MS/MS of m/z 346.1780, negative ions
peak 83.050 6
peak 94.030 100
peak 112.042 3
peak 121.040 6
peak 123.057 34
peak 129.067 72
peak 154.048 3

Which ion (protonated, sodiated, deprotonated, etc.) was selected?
[M-H]-
Write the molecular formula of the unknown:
C18H25N3O4
Enter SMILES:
C(NC(=O)C1COCCN1C(C)=O)c1cccnc1OC1CCCC1
MS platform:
Bruker timsTOF Pro 2
Energy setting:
60 eV
Collision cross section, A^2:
189.7
